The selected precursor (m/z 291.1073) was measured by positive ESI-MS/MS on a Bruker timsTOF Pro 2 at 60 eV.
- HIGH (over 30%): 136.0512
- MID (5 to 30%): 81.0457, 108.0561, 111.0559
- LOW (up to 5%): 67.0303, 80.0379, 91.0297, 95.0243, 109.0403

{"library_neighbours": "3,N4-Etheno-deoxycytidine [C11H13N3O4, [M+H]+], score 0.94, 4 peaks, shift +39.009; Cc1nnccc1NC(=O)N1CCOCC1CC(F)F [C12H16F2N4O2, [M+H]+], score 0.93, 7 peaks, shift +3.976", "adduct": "[M+H]+", "formula": "C11H13F3N4O2", "fragments": "108.0561 C5H6N3+", "rdbe": "6", "groups": "methoxy; urea; trifluoromethyl", "smiles": "O(C)C1(C(F)(F)F)CN(C(=O)Nc2ccnnc2C)C1", "name": "3-methoxy-N-(3-methylpyridazin-4-yl)-3-(trifluoromethyl)azetidine-1-carboxamide"}
